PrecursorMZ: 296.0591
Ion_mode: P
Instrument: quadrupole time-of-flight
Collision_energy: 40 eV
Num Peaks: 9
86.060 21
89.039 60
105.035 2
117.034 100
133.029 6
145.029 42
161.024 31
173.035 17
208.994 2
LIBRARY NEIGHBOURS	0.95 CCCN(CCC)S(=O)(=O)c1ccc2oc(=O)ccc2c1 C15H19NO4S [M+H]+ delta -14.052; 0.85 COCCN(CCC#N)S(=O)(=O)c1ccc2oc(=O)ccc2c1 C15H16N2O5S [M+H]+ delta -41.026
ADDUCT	[M+H]+
FORMULA	C13H13NO5S
RDBE	8
GROUPS	sulfonamide; benzene ring; morpholine
SMILES	c12ccc(S(=O)(=O)N3CCOCC3)cc1ccc(=O)o2
NAME	6-(morpholine-4-sulfonyl)-2H-chromen-2-one
